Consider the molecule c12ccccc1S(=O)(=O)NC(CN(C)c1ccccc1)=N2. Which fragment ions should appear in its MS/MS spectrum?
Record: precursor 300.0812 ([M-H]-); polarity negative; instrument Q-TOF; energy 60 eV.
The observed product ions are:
<pre>
Mz 90.0345 Int 0.05
Mz 107.0381 Int 0.07
Mz 116.0380 Int 0.03
Mz 117.0458 Int 0.28
Mz 120.9981 Int 0.02
Mz 122.0079 Int 0.06
Mz 130.0541 Int 1.00
Mz 132.0333 Int 0.06
Mz 134.0266 Int 0.03
Mz 150.0020 Int 0.17
Mz 165.9953 Int 0.08
Mz 194.0148 Int 0.53
</pre>
